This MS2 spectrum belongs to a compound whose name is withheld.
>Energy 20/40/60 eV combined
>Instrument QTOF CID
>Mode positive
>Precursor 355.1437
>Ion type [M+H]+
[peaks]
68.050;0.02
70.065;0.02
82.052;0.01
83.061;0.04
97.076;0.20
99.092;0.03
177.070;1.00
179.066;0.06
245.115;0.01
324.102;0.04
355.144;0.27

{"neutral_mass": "354.1362", "precursor_ion": "C15H23N4O4S+", "fragments": "324.102 C14H18N3O4S+; 97.076 C5H9N2+; 83.061 C4H7N2+", "neutral_losses": "CH5N (methylamine) to 324.102", "formula": "C15H22N4O4S", "rdbe": "7", "groups": "amide; tertiary amine; sulfonamide; benzene ring; piperazine", "name": "3-[2-(4-methanesulfonylpiperazin-1-yl)acetamido]-N-methylbenzamide", "smiles": "CNC(=O)c1cccc(NC(=O)CN2CCN(S(C)(=O)=O)CC2)c1"}
